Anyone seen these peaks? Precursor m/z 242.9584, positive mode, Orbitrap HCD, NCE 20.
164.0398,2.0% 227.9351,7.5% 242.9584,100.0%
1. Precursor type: [M+H]+
2. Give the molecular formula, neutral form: C8H7BrN2S
3. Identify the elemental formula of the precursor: C8H8BrN2S+
4. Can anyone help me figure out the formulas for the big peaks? 227.9351 C7H5BrN2S+
5. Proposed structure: CSc1nc2ccc(Br)cc2[nH]1
6. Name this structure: 6-bromo-2-methylsulfanyl-1H-benzimidazole
